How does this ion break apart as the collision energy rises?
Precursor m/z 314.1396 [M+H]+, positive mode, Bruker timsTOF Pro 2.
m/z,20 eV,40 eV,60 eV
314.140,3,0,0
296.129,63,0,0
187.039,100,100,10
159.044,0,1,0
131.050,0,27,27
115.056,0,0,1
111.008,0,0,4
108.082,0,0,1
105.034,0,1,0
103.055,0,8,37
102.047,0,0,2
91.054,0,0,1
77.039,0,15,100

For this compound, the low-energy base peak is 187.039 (C11H7O3+) and the high-energy base peak is 77.039 (C6H5+).
Q: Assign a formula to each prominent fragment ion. 296.129 C18H18NO3+; 187.039 C11H7O3+; 131.050 C9H7O+; 77.039 C6H5+. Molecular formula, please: C18H19NO4. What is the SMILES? O=C(c1ccc(Oc2ccccc2)o1)N1CCC(O)(C2CC2)C1.
